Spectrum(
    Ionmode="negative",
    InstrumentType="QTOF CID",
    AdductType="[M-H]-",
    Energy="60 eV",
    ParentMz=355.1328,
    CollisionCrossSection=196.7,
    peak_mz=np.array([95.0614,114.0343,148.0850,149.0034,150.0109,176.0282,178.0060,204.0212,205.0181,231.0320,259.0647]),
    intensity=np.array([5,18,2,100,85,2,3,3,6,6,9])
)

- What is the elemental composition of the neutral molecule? C19H21ClN4O
- Structure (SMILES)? CCn1ccnc1C1CCCCN1C(=O)c1cc2cc(Cl)ccc2[nH]1
